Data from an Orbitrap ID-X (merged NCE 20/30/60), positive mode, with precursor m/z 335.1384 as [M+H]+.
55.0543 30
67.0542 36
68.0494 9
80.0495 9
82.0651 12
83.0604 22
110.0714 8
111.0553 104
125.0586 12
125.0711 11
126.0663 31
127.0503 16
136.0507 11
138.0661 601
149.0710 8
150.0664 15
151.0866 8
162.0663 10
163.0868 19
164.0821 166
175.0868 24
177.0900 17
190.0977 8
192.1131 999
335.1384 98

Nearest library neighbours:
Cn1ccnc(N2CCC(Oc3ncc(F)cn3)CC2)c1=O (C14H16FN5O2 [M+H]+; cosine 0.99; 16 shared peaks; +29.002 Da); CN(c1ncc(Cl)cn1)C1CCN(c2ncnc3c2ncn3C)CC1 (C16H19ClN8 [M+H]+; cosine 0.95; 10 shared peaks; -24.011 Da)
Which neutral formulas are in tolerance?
C15H19ClN6O (+0.7 ppm), C11H24ClFN2O6 (+1.3 ppm), C13H23FN4OS2 (+4.2 ppm); 31 CHNOPSFCl formulas within 5 ppm
Suggest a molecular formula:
C15H19ClN6O
Q: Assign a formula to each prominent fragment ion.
192.1131 C10H14N3O+; 164.0821 C8H10N3O+; 138.0661 C6H8N3O+; 126.0663 C5H8N3O+; 111.0553 C5H7N2O+; 67.0542 C5H7+
Output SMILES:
O=c1c(N2CCC(N(C)c3ncc(Cl)cn3)CC2)nccn1C
